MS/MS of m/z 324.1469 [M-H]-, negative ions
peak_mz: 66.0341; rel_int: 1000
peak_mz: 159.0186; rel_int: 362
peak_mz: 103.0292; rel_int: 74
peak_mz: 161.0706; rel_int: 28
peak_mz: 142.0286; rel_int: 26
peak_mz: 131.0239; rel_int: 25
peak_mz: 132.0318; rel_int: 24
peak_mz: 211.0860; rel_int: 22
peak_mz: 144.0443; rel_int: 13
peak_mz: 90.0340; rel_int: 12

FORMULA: C17H19N5O2
SMILES: CC(C)n1nnc2ccc(NC(=O)CCn3cccc3)cc2c1=O
INSTRUMENT: Orbitrap ID-X
COLLISION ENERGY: NCE 60
